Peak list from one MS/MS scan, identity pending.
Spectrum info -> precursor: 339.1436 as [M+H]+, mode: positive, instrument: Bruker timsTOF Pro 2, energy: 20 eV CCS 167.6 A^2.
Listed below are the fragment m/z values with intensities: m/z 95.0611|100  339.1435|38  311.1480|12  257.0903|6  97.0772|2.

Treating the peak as [M+H]+ leaves a neutral of 339.1436 - 1.0073 = 338.1363 Da.
10 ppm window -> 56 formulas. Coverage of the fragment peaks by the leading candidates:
C11H15FN10O2 -0.1 ppm, 100%
C16H17F3N4O +2.6 ppm, 100%
C14H14N10O +3.3 ppm, 100%
C18H18N4O3 -4.6 ppm, 100%
Spectrum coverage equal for C16H17F3N4O and C14H14N10O. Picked C16H17F3N4O, +2.6 ppm, RDBE 9.
Working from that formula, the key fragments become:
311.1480 C15H18F3N4+, loss of carbon monoxide (CO)
257.0903 C12H12F3N2O+, loss of C4H6N2
Bond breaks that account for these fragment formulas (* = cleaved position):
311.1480 *NCCN(Cc1nccn1C)C(*)c1ccccc1C(F)(F)F
257.0903 *CN1CCNC(=O)C1c1ccccc1C(F)(F)F
Solution: 4-[(1-methyl-1H-imidazol-2-yl)methyl]-3-[2-(trifluoromethyl)phenyl]piperazin-2-one (C16H17F3N4O), SMILES Cn1ccnc1CN1CCNC(=O)C1c1ccccc1C(F)(F)F.
